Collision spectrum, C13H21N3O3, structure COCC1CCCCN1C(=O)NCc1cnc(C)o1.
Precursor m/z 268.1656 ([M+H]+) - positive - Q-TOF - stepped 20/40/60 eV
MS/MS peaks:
Intense (> 30 %): 98.0969 [C6H12N+],130.1231 [C7H16NO+]
Moderate (5–30 %): 96.0448 [C5H6NO+],96.0812 [C6H10N+],128.1075 [C7H14NO+],156.1023 [C8H14NO2+]
Faint (≤ 5 %): 70.0658 [C4H8N+],79.0548 [C6H7+],81.0704 [C6H9+],141.1028 [C7H13N2O+],236.1394 [C12H18N3O2+],268.1661 [C13H22N3O3+]
CCS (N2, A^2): 164.0
